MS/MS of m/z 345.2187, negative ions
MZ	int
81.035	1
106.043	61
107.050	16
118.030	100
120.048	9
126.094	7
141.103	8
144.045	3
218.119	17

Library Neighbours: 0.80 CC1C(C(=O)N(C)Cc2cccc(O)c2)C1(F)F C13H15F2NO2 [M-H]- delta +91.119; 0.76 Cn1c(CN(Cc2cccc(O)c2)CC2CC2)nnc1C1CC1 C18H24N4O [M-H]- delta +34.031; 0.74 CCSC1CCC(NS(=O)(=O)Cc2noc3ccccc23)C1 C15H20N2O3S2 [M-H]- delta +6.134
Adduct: [M-H]-
Formula: C20H30N2O3
Name: N-cyclopentyl-2-[(4-hydroxycyclohexyl)[(3-hydroxyphenyl)methyl]amino]acetamide
Smiles: O=C(CN(Cc1cccc(O)c1)C1CCC(O)CC1)NC1CCCC1
Instrument: Bruker timsTOF Pro 2
Collision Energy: 60 eV
Ccs: 188.6
